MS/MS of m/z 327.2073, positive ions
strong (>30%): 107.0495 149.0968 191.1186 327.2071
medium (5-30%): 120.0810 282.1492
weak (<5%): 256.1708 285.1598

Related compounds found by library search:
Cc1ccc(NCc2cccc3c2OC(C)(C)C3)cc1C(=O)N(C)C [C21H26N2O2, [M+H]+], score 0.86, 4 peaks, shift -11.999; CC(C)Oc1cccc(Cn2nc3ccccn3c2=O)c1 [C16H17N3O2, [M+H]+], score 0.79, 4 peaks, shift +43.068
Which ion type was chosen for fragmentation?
[M+H]+
Anyone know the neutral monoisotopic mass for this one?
326.1994
Empirical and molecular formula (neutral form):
C20H26N2O2
Ion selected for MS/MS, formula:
C20H27N2O2+
Major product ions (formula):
191.1186 C11H15N2O+; 149.0968 C10H13O+; 107.0495 C7H7O+
In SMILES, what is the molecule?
c1(C(=O)NCC)ccc(C)c(NCc2ccc(OCCC)cc2)c1
Which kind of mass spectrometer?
Bruker timsTOF Pro 2
Which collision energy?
20 eV
CCS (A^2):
182.8
